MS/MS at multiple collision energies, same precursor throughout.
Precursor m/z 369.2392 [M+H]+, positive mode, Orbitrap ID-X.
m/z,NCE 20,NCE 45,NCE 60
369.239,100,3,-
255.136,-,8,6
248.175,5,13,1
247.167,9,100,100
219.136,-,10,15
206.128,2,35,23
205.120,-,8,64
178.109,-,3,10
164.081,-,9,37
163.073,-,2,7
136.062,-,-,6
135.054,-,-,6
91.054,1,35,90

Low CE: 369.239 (C20H29N6O+) most intense. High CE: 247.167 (C12H19N6+) most intense.
Fragment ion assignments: 247.167 C12H19N6+, 219.136 C10H15N6+, 205.120 C9H13N6+, 91.054 C7H7+. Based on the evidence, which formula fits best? C20H28N6O. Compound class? Imidazopyrimidines / Purines and purine derivatives. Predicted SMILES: c12nc(NC(CC)CO)nc(N(C)Cc3ccccc3)c1ncn2C(C)C. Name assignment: Aftin-4.
